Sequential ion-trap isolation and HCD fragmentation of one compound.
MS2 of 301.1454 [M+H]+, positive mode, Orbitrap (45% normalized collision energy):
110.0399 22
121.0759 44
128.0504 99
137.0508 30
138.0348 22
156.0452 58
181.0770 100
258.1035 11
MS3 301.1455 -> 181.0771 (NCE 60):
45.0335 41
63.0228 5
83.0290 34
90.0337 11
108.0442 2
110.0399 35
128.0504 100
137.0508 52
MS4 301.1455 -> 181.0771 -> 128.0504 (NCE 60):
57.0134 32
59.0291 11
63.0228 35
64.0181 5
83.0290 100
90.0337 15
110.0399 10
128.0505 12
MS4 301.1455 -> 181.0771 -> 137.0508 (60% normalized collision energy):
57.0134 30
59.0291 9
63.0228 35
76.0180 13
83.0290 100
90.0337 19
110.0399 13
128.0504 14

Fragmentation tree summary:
C16H18FN4O+ -(C7H8N2)-> C9H10FN2O+ -(C2H4O)-> C7H6FN2+
Question: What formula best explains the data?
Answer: C16H17FN4O
Question: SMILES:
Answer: Cc1nc(C(=O)N2CCN(c3ccccn3)CC2)ccc1F
